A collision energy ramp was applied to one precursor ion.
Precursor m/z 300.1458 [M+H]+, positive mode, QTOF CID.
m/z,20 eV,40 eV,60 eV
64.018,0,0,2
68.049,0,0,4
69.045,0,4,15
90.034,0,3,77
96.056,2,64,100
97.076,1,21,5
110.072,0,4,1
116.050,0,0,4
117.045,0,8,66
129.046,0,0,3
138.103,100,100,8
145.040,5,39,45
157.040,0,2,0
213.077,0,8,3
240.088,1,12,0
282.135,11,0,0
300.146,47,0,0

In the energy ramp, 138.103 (C7H12N3+) starts as the base peak and 96.056 (C4H6N3+) ends as it.
Assign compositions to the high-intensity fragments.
282.135 C15H16N5O+; 240.088 C12H10N5O+; 145.040 C8H5N2O+; 138.103 C7H12N3+; 117.045 C7H5N2+; 96.056 C4H6N3+
Based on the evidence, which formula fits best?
C15H17N5O2
Inferred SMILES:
c1(C(=O)OCc2nnc(C)n2CCC)cccc2cn[nH]c12
